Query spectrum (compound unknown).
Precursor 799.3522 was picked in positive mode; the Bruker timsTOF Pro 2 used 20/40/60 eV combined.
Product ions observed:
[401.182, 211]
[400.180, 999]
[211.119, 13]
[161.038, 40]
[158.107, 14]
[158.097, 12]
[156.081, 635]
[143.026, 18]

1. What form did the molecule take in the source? [2M+H]+
2. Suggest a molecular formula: C20H25N5O2S
3. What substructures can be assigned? tertiary amine, sulfonamide, benzene ring, pyridine, piperazine, imidazole
4. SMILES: Cc1ccc2cc(CN3CCN(S(=O)(=O)c4cn(C)c(C)n4)CC3)ccc2n1
5. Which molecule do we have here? 6-({4-[(1,2-dimethyl-1H-imidazol-4-yl)sulfonyl]piperazin-1-yl}methyl)-2-methylquinoline
